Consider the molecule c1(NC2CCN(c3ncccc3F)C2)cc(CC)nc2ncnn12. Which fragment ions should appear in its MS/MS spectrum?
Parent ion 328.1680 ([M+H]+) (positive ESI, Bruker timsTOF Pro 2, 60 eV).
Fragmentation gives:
#1 76.018 12
#2 96.025 100
#3 113.051 9
#4 123.036 18
#5 125.052 10
#6 136.056 9
#7 137.052 15
#8 149.051 14
#9 150.059 37
#10 163.067 12
#11 165.083 25
